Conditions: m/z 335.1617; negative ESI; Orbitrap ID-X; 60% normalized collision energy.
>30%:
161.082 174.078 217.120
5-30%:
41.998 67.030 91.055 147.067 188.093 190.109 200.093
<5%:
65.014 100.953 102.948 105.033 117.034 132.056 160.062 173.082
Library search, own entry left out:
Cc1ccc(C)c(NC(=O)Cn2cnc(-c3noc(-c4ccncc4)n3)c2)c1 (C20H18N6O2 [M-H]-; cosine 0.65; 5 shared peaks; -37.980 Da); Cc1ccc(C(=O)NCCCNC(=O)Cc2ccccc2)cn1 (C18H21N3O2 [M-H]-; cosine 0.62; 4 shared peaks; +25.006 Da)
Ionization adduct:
[M-H]-
Formula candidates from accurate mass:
C18H28N2S2 (-1.2 ppm), C18H20N6O (-2.6 ppm), C11H25N6O4P (+4.4 ppm); 20 CHNOPSFCl formulas within 5 ppm
Q: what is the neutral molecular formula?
C18H20N6O
Main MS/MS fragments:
217.120 C10H13N6-, 190.109 C9H12N5-, 188.093 C9H10N5-, 174.078 C8H8N5-, 161.082 C8H9N4-, 91.055 C7H7-, 67.030 C3H3N2-, 41.998 CNO-
Top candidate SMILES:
Cc1nc(NCCNC(=O)Cc2ccccc2)cc(-n2cccn2)n1
